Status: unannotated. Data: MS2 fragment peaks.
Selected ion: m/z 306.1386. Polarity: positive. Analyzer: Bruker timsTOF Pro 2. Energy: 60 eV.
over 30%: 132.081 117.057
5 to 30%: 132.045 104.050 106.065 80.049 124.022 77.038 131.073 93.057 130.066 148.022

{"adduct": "[M+H]+", "fragments": "132.081 C9H10N+; 132.045 C8H6NO+; 117.057 C8H7N+", "diagnostic_ions": "77.038 = phenyl", "formula": "C14H19N5OS", "rdbe": "8", "smiles": "CCC(C)c1ccccc1NC(=O)CSc1nnnn1C"}
